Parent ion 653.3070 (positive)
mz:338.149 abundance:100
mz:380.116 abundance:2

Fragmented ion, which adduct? [2M+Na]+. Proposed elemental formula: C17H21N3O3. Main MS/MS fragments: 338.149 C17H21N3NaO3+. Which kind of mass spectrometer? Bruker timsTOF Pro 2. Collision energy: 20 eV. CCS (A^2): 252.1.
